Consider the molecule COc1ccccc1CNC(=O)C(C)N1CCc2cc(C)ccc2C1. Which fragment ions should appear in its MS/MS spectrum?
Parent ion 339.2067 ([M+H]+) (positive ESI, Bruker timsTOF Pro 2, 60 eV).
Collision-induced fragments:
174.128 | 100 C12H16N+
91.054 | 92 C7H7+
131.086 | 87 C10H11+
144.081 | 42 C10H10N+
119.086 | 36 C9H11+
133.102 | 28 C10H13+
159.105 | 23 C11H13N+
116.062 | 23 C9H8+
145.091 | 20 C10H11N+
105.070 | 18 C8H9+
129.070 | 16 C10H9+
142.078 | 15 C11H10+
115.055 | 13 C9H7+
117.069 | 12 C9H9+
158.097 | 9 C11H12N+
CCS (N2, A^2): 187.9
